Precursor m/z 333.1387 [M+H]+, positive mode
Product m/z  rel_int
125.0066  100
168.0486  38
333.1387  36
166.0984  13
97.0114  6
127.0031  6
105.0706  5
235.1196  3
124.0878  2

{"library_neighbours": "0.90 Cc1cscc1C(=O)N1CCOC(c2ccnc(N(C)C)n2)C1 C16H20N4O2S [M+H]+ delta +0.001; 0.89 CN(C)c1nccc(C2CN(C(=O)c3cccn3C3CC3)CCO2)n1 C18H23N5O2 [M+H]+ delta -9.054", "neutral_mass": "332.1307", "candidate_formulas": "C17H26Cl2O2 (+1.3 ppm), C16H20N4O2S (+2.2 ppm), C8H25ClN8S2 (-5.4 ppm); 65 CHNOPSFCl formulas within 10 ppm", "formula": "C16H20N4O2S", "fragments": "235.1196 C11H15N4O2+; 168.0486 C8H10NOS+; 166.0984 C8H12N3O+; 125.0066 C6H5OS+; 97.0114 C5H5S+", "rdbe": "9", "smiles": "Cc1ccc(C(=O)N2CCOC(c3ccnc(N(C)C)n3)C2)s1", "name": "N,N-dimethyl-4-[4-(5-methylthiophene-2-carbonyl)morpholin-2-yl]pyrimidin-2-amine", "instrument": "Bruker timsTOF Pro 2", "collision_energy": "20/40/60 eV combined", "ccs": "179.5"}
